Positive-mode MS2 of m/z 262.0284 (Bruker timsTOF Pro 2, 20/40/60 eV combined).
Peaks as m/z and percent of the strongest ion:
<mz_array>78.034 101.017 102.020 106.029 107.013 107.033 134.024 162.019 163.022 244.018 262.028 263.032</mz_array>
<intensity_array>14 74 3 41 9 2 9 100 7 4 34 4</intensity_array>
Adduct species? [M+H]+
What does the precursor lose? H2O (water) to 244.018
Formula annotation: C11H7N3O3S
Which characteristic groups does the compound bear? amide, benzene ring, thiazole
What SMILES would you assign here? O=C(Nc1nccs1)c1cccc2[nH]c(=O)oc12
